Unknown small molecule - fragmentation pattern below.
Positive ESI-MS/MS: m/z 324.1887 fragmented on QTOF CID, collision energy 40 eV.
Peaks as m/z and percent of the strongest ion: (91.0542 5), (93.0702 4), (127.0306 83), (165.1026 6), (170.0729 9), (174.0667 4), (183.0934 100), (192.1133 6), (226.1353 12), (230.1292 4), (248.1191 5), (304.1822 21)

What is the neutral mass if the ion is [M+H]+? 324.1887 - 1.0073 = 323.1814 Da.
There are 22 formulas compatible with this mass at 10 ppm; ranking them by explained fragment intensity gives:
C17H23F2N3O +1.6 ppm, 98%
C10H26N7O3P -6.3 ppm, 82%
C15H28F2NO2P -3.6 ppm, 81%
C13H30N3O2PS +5.5 ppm, 81%
Flag: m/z 304.1822 has no C10H26N7O3P-derived formula; C17H23F2N3O gives C17H23FN3O+.
Note: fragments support C17H23F2N3O best. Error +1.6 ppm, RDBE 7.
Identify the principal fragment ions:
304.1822 C17H23FN3O+, loss of hydrogen fluoride (FH)
248.1191 C13H15FN3O+, loss of C4H9F
226.1353 C11H17FN3O+, loss of C6H7F
192.1133 C10H14N3O+, loss of C7H10F2
183.0934 C9H12FN2O+, loss of C8H12FN
165.1026 C9H13N2O+, loss of C8H11F2N
127.0306 C5H4FN2O+, loss of C12H20FN
93.0702 C7H9+, loss of C10H15F2N3O
91.0542 C7H7+, loss of C10H17F2N3O
Compound: 2-[4-(difluoromethyl)-1-(2-methylpropyl)-1H-pyrazole-3-carbonyl]-2,3,3a,4,7,7a-hexahydro-1H-isoindole. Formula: C17H23F2N3O. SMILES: c1(C(F)F)cn(CC(C)C)nc1C(=O)N1CC2CC=CCC2C1.
Be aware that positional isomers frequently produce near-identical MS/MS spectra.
